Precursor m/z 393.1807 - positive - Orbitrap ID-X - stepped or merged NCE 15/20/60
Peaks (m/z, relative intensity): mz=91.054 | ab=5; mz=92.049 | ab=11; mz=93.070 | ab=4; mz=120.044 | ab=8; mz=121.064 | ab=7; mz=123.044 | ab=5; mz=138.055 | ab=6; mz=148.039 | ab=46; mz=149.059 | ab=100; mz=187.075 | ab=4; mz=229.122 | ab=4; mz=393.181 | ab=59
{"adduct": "[M+H]+", "formula": "C23H24N2O4", "groups": "amide; benzene ring", "smiles": "NC(=O)c1cccc(C(=O)N2Cc3cc4c(cc3C3(CCCC3)C2)OCCO4)c1"}
